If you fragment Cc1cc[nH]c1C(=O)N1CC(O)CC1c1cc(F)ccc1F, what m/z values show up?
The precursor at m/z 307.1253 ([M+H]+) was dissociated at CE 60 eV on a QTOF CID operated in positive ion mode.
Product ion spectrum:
strong (>30%): 108.0455
medium (5-30%): 80.0500 [C5H6N+] 164.0440 [C10H6F2+] 145.0458 101.0399 165.0523 [C10H7F2+] 127.0360 [C7H5F2+] 121.0459
weak (<5%): 94.0656 78.0338 [C5H4N+] 133.0454 [C9H6F+] 115.0549 125.0396 182.0779 [C10H10F2N+] 140.0312 [C7H4F2N+] 82.0666 [C5H8N+]
CCS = 164.1
